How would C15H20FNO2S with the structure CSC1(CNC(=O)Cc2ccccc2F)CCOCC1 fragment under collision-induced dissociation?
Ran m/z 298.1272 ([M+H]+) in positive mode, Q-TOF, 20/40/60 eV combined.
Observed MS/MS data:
97.065 100 C6H9O+
109.045 58 C7H6F+
250.124 45 C14H17FNO2+
220.114 28 C13H15FNO+
145.068 20 C7H13OS+
114.091 17 C6H12NO+
96.081 15 C6H10N+
84.081 14 C5H10N+
